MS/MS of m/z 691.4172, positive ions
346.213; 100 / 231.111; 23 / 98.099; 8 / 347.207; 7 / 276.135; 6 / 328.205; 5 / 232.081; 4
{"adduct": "[2M+H]+", "formula": "C19H27N3O3", "fragments": "346.213 C19H28N3O3+, 276.135 C14H18N3O3+", "groups": "amide, alcohol, benzene ring, imidazole", "smiles": "CN(CC1CC(O)C1)C(=O)c1cccc2[nH]c(=O)n(CC(C)(C)C)c12", "instrument": "Bruker timsTOF Pro 2", "collision_energy": "40 eV", "ccs": "241.9"}
